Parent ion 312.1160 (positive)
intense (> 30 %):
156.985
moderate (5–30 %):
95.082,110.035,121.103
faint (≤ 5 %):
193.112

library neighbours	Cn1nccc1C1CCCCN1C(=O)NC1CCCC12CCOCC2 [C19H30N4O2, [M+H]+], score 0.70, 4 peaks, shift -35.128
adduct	[M+H-H2O]+
formula	C16H21ClFNO3
fragments	156.985 C7H3ClFO+
smiles	CC(C)(CNC(=O)c1cc(Cl)ccc1F)C1(O)CCOCC1
instrument	Bruker timsTOF Pro 2
collision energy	40 eV
ccs	173.8
